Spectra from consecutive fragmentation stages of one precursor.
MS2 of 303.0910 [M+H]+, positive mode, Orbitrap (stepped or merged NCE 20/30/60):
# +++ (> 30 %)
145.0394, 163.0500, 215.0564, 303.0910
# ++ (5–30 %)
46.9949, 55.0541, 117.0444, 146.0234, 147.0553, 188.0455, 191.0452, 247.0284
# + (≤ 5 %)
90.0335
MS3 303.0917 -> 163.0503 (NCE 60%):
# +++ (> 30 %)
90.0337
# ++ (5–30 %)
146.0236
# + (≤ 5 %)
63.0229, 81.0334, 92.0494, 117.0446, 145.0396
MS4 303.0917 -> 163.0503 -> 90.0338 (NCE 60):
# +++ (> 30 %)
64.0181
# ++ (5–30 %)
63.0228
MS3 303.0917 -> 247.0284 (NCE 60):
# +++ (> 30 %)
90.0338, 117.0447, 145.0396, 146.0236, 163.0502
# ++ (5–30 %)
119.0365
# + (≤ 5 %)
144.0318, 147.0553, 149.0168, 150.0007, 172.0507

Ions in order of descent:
C14H15N4O2S+ -(C4H8)-> C10H7N4O2S+
- Anyone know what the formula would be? C14H14N4O2S
- Structure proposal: CCCCSc1nc(=O)c2nc3ccccc3c(=O)n2[nH]1
